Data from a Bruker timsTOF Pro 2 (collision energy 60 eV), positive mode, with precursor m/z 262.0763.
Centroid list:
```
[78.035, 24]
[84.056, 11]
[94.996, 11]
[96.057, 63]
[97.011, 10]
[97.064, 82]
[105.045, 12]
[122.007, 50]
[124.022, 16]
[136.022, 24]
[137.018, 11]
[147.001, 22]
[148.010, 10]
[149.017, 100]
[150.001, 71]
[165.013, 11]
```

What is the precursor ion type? [M+H]+. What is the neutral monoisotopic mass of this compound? 261.0684. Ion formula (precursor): C11H12N5OS+. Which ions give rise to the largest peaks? 150.001 C7H4NOS+, 149.017 C7H5N2S+, 147.001 C7H3N2S+, 137.018 C6H5N2S+, 96.057 C4H6N3+. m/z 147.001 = C7H3N2S+. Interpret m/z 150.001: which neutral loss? C4H8N4. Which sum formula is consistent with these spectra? C11H11N5OS. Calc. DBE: 9. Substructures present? thiophene; pyrimidine. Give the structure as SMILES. Cc1csc2c(=O)n(Cc3cnnn3C)cnc12.
